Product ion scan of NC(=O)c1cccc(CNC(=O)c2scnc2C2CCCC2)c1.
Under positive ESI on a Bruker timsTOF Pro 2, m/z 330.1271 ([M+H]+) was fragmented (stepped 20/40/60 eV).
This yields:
strong (>30%): 313.101 [C17H17N2O2S+] 134.061 [C8H8NO+] 330.128 [C17H20N3O2S+]
medium (5-30%): 119.050 [C8H7O+] 178.033 [C9H8NOS+] 106.065 [C7H8N+] 91.054 [C7H7+] 180.048 [C9H10NOS+] 79.054 [C6H7+] 154.069 [C8H12NS+] 77.039 [C6H5+] 162.038 [C9H8NS+] 315.100 98.006 [C4H4NS+]
CCS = 175.2
